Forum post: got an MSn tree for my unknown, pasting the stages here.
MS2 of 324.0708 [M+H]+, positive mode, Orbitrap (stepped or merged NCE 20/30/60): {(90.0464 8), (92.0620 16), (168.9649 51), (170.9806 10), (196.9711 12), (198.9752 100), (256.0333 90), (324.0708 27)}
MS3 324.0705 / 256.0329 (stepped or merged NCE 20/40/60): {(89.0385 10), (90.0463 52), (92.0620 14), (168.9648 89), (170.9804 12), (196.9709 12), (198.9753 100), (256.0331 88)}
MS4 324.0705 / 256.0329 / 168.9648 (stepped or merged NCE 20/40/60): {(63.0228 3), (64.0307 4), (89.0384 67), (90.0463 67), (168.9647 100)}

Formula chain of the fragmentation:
C14H19BrN3O+, minus C3H4N2 gives C11H15BrNO+, minus C4H9NO gives C7H6Br+
- Assigned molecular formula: C14H18BrN3O
- Propose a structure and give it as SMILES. COc1ccc(Br)cc1CNCCCn1ccnc1
